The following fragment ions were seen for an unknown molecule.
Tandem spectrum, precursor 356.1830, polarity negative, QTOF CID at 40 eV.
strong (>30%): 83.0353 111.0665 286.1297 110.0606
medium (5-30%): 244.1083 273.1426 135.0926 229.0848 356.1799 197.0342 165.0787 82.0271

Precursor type [M-H]-; M(neutral) = 356.1830 + 1.0073 = 357.1903 Da.
The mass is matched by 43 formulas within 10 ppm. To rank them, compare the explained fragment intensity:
C17H23N7O2 -2.9 ppm, 100%
C12H26F3N7S -5.5 ppm, 100%
C15H22F3N7 +3.9 ppm, 92%
Fragment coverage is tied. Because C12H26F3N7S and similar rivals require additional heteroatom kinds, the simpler C17H23N7O2 is chosen (-2.9 ppm; RDBE 10).
Explained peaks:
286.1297 C14H16N5O2-, loss of C3H6N2
244.1083 C13H14N3O2-, loss of C4H8N4
229.0848 C10H9N6O-, loss of C7H13NO
135.0926 C8H11N2-, loss of C9H11N5O2
111.0665 C4H7N4-, loss of C13H15N3O2
110.0606 C6H8NO-, loss of C11H14N6O
83.0353 C2H3N4-, loss of C15H19N3O2
The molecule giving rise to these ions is CCn1cnnc1NC(=O)C1CCC(=O)N(C2CC2)C1c1nccn1C (C17H23N7O2).
